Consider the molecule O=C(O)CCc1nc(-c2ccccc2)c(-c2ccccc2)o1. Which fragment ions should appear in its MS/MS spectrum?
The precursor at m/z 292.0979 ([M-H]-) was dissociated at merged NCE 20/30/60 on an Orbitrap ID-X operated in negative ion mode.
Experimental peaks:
tall, >30% | 220.0759,248.1070,292.0969
medium, 5-30% | 102.0343,117.0339,142.0655,145.0652
short, <5% | 115.0424
